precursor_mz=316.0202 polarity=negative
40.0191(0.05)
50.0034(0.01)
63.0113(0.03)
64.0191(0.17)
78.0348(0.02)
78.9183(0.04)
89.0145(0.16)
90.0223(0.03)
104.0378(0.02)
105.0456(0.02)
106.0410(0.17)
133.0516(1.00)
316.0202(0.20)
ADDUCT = [M-H]-
FORMULA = C13H12BrN5
FRAGMENTS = 133.0516 C6H5N4-; 78.9183 Br-
NAME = N-[(4-bromophenyl)methyl]-3-methyl-[1,2,4]triazolo[4,3-b]pyridazin-6-amine
SMILES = Cc1nnc2ccc(NCc3ccc(Br)cc3)nn12
INSTRUMENT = Orbitrap ID-X, MSn scans merged into one pseudo-MS2
COLLISION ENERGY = merged NCE 20/30/40/60
